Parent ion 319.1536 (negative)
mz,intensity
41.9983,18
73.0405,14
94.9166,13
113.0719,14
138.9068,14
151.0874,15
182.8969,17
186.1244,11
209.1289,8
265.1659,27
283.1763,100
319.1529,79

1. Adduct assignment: [M+Cl]-
2. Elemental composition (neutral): C13H24N4O3
3. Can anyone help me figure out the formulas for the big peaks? 283.1763 C13H23N4O3-, 265.1659 C13H21N4O2-, 41.9983 CNO-
4. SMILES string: CC(C)CC(NC(=O)C1CCCN1)C(=O)NCC(N)=O
5. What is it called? Melanostatin
6. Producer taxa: Streptomyces clavifer
7. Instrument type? Orbitrap ID-X, MSn scans merged into one pseudo-MS2
8. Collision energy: merged NCE 15/20/40/60
